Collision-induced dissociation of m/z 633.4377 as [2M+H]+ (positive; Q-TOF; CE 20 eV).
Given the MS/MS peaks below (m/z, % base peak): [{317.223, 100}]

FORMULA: C19H28N2O2
FRAGMENTS: 317.223 C19H29N2O2+
